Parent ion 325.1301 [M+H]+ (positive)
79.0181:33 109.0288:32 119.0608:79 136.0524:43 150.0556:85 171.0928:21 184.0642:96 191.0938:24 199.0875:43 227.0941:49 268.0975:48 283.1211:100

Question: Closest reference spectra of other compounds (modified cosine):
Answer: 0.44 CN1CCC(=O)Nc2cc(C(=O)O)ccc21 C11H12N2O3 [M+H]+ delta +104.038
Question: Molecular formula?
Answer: C17H16N4O3
Question: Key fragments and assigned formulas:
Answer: 283.1211 C15H15N4O2+; 227.0941 C12H11N4O+; 191.0938 C9H11N4O+; 136.0524 C8H8O2+; 109.0288 C6H5O2+; 79.0181 C5H3O+
Question: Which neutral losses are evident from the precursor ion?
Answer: C2H2O (ketene) to 283.1211
Question: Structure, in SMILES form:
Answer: CC(=O)Nc1cc2nn(-c3ccc4c(c3)OCCO4)nc2cc1C
Question: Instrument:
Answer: Orbitrap ID-X
Question: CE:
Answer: NCE 60%
